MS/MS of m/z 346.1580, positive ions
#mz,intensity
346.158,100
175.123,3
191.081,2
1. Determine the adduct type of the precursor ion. [M+H]+
2. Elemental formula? C18H23N3O2S
3. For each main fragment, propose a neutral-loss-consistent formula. 175.123 C11H15N2+
4. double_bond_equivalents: 9
5. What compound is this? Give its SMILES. Cc1cccc(S(=O)(=O)NCC2CCN(c3ccccn3)CC2)c1
6. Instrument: Orbitrap ID-X
7. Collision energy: 20% (normalized)
